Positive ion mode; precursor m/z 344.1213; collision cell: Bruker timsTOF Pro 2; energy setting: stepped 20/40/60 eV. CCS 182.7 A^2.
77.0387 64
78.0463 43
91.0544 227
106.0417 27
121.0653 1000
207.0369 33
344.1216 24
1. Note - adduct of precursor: [M+H]+
2. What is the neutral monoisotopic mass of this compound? 343.1132
3. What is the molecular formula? C18H15F2N3O2
4. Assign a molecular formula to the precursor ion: C18H16F2N3O2+
5. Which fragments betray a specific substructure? 91.0544 = benzyl/tropylium; 77.0387 = phenyl
6. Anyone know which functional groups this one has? amide, methoxy, benzene ring, pyrazole, aryl fluoride
7. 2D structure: COc1cccc(CNC(=O)c2ccn(-c3c(F)cccc3F)n2)c1
